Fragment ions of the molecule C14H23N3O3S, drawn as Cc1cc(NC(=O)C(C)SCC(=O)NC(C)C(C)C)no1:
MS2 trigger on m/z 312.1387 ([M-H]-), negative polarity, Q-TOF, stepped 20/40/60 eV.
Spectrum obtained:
{"x": [82.029,97.041,101.007,151.051,153.068,158.065,160.080,180.103,183.023,214.086,214.089,312.139],
 "intensity": [0.029,1.000,0.027,0.037,0.046,0.153,0.284,0.092,0.225,0.021,0.060,0.188],
 "assignment": ["C4H4NO-","C4H5N2O-","C4H5OS-","C7H7N2O2-","C7H9N2O2-","C7H12NOS-","C7H14NOS-","","C7H7N2O2S-","","C10H16NO2S-","C14H22N3O3S-"]}
CCS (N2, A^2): 176.0
